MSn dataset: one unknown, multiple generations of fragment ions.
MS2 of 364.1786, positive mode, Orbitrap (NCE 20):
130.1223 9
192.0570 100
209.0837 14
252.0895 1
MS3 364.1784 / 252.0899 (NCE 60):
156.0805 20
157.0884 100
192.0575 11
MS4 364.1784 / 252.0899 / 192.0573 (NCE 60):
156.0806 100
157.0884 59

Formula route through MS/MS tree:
C19H27ClN3O2+, minus C7H12O gives C12H15ClN3O+, minus CH4N2O gives C11H11ClN+
Q: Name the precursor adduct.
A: [M+H]+
Q: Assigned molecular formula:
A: C19H26ClN3O2
Q: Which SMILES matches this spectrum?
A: Cn1cc(CCNC(=O)NC2CCC(CO)CC2)c2ccc(Cl)cc21
